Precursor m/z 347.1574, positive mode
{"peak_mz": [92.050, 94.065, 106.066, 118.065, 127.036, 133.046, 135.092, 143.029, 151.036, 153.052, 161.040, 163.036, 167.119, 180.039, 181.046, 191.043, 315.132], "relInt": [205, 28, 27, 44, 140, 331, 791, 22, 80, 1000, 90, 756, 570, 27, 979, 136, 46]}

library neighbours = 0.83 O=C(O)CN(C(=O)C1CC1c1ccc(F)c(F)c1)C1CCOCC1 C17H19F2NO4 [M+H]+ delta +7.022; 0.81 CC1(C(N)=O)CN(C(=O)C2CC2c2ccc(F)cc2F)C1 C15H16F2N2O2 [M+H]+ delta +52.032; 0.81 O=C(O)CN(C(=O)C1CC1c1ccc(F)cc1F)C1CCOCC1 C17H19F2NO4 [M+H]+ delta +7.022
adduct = [M+H]+
neutral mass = 346.1493
formula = C19H20F2N2O2
fragments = 181.046 C10H7F2O+, 163.036 C10H5F2+, 161.040 C10H6FO+, 153.052 C9H7F2+, 151.036 C9H5F2+, 135.092 C8H11N2+, 127.036 C7H5F2+, 92.050 C6H6N+
name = 2-(2,4-difluorophenyl)-N-(2-methoxyethyl)-N-[(pyridin-2-yl)methyl]cyclopropane-1-carboxamide
smiles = c1ccnc(CN(CCOC)C(=O)C2CC2c2ccc(F)cc2F)c1
instrument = Bruker timsTOF Pro 2
collision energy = 40 eV
ccs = 177.4
